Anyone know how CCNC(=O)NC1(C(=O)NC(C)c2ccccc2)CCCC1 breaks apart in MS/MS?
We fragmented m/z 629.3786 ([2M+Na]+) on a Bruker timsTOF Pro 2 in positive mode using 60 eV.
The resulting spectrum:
strong (>30%): 326.184
medium (5-30%): 161.106 255.151
weak (<5%): 191.057
